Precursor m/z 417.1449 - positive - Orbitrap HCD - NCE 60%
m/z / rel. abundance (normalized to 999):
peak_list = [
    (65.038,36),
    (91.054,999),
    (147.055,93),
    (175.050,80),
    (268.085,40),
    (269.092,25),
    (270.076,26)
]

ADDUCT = [M+H]+
CANDIDATE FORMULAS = C24H20N2O5 (+1.0 ppm), C14H29N2O8PS (-1.4 ppm), C16H24F4N2O4S (-4.0 ppm); 96 CHNOPSFCl formulas within 5 ppm
FORMULA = C24H20N2O5
PRECURSOR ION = C24H21N2O5+
FRAGMENTS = 268.085 C15H12N2O3+; 175.050 C9H7N2O2+; 147.055 C8H7N2O+; 91.054 C7H7+; 65.038 C5H5+
CLASS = Azoles / Pyrazoles
NAME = methyl 4-({3-[4-(benzyloxy)-2-hydroxyphenyl]-1H-pyrazol-4-yl}oxy)benzoate
SMILES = COC(=O)c1ccc(Oc2cn[nH]c2-c2ccc(OCc3ccccc3)cc2O)cc1
